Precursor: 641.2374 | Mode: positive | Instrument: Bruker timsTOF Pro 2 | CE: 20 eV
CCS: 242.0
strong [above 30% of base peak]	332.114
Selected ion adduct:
[2M+Na]+
Write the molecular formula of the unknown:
C13H16FN5O3
State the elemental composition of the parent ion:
C26H32F2N10NaO6+
